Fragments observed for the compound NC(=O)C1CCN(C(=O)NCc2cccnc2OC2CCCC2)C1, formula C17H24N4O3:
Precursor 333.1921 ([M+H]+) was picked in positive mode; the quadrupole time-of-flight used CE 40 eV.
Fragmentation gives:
intense (30-100%) | 108.044; 98.060
moderate (5-30%) | 115.088; 141.066; 86.060; 80.049; 124.041; 105.072
CCS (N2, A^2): 259.1
